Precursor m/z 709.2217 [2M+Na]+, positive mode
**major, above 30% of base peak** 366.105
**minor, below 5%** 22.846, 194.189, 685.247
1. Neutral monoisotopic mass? 343.1155
2. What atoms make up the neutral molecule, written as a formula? C18H18FN3OS
3. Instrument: Bruker timsTOF Pro 2
4. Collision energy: 60 eV
5. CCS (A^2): 252.7
